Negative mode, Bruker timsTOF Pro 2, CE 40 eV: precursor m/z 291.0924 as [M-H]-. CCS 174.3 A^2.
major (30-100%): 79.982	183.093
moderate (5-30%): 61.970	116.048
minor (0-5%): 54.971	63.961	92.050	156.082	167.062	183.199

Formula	C13H16N4O2S
Smiles	NS(=O)(=O)NCc1nn(-c2ccccc2)c2c1CCC2
